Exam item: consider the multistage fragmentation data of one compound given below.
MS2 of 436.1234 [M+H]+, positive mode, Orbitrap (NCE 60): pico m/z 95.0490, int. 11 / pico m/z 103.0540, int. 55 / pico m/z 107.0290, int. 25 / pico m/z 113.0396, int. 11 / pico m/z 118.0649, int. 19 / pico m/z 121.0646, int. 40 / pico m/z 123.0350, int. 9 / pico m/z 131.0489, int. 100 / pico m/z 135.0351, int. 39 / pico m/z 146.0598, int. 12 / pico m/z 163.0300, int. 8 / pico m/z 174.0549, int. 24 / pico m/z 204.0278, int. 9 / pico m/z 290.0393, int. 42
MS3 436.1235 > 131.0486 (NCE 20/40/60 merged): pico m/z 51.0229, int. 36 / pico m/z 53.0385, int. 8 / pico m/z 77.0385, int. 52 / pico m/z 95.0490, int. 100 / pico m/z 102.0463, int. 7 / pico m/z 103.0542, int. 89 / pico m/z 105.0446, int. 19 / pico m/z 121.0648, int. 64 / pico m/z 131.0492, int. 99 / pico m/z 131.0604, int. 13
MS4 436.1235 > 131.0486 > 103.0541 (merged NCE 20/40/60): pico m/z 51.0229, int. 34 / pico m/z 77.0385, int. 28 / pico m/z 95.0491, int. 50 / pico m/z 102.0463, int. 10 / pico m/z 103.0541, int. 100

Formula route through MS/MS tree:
C22H19FN5O2S+ -(C13H12FN5OS)-> C9H7O+ -(CO)-> C8H7+
Predicted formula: C22H18FN5O2S
Structure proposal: c1(C(=O)NCCc2cccc(C(N)=O)c2)nc(-c2cccs2)n(-c2cccc(F)c2)n1
